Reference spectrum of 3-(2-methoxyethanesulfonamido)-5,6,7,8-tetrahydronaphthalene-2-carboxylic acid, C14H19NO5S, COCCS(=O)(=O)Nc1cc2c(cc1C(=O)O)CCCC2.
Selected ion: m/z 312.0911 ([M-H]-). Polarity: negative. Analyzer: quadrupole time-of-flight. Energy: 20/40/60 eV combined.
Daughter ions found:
118.066 52
144.082 113
146.098 999
190.088 515
236.075 290
280.065 91
312.092 481
Collision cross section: 171.7
